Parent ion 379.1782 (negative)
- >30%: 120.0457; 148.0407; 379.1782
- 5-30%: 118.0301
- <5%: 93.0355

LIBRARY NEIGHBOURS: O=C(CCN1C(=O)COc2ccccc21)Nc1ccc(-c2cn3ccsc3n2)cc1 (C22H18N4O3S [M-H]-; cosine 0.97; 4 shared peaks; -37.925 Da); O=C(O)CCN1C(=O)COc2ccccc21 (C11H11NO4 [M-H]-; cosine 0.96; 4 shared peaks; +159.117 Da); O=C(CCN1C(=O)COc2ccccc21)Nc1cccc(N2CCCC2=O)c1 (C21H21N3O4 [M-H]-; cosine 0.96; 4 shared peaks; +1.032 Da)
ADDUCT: [M-H]-
NEUTRAL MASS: 380.1848
CANDIDATE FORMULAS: C21H24N4O3 (+1.7 ppm), C12H29N8O2PS (-4.5 ppm), C13H25FN6O6 (+9.2 ppm); 69 CHNOPSFCl formulas within 10 ppm
FORMULA: C21H24N4O3
PRECURSOR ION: C21H23N4O3-
NAME: 3-(3-oxo-3,4-dihydro-2H-1,4-benzoxazin-4-yl)-N-[4-(piperidin-1-yl)pyridin-3-yl]propanamide
SMILES: O=C(CCN1C(=O)COc2ccccc21)Nc1cnccc1N1CCCCC1
INSTRUMENT: Bruker timsTOF Pro 2
COLLISION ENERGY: 20/40/60 eV combined
CCS: 190.1
